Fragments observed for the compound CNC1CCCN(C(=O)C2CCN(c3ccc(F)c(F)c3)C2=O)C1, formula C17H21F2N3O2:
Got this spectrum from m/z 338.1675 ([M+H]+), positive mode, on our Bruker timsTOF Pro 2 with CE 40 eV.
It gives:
mz | 84.0820 | 224.0522 | 196.0575 | 253.0795 | 307.1263 | 115.1244 | 237.0836 | 168.0636 | 140.0305
Int. | 100 | 87 | 34 | 10 | 9 | 8 | 5 | 4 | 3
annotation | C5H10N+ | C11H8F2NO2+ | C10H8F2NO+ | C12H11F2N2O2+ | C16H17F2N2O2+ | C6H15N2+ | C12H11F2N2O+ | C9H8F2N+ | C7H4F2N+
